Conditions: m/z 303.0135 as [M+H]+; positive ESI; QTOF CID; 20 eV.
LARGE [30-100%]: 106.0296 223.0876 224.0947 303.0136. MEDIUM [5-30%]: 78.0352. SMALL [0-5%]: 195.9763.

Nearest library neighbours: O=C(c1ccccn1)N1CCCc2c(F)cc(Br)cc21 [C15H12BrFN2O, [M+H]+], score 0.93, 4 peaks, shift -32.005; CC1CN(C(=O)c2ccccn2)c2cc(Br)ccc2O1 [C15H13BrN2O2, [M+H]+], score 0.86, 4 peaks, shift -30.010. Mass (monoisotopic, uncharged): 302.0055. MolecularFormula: C14H11BrN2O. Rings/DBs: 10. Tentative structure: O=C(c1ccccn1)N1CCc2ccc(Br)cc21.
